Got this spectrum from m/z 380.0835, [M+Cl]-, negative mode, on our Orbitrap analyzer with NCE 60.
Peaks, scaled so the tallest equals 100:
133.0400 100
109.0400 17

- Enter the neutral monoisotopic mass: 345.1147
- State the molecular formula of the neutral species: C17H19N3O3S
- Precursor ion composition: C17H19ClN3O3S-
- Top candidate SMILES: Cc1cc(S(=O)(=O)NCCn2cc(-c3ccco3)cn2)ccc1C
